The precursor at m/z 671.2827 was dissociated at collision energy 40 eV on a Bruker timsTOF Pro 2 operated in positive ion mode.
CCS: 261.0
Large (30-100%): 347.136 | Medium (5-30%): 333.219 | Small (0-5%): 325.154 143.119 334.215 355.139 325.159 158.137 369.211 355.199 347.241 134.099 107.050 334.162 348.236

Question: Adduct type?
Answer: [2M+Na]+
Question: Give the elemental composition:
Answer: C19H20N2O3
Question: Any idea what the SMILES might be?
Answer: CCc1ccc(N2CC(C(=O)Nc3ccc(O)cc3)CC2=O)cc1
